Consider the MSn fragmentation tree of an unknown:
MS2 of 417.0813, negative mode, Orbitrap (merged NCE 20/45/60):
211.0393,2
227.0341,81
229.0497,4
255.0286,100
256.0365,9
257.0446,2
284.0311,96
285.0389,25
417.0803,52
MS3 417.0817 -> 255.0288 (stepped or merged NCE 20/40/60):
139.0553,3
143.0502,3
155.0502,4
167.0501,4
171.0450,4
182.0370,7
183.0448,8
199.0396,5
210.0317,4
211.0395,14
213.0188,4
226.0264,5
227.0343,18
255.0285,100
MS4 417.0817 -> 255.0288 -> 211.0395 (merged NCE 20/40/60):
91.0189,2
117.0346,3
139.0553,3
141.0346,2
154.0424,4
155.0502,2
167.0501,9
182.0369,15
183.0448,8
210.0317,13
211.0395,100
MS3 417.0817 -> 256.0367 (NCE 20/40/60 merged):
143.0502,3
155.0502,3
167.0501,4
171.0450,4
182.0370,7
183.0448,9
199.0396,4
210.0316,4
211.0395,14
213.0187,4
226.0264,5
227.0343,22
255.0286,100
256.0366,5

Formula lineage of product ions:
C20H17O10- -(C6H10O5)-> C14H7O5- -(CO2)-> C13H7O3-
C20H17O10- -(C6H9O5)-> C14H8O5-
What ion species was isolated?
[M-H]-
Suggest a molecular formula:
C20H18O10
Chemical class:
Flavonoids / Flavonoid glycosides
Write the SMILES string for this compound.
O=c1c(OC2OCC(O)C(O)C2O)c(-c2ccc(O)cc2)oc2cc(O)cc(O)c12
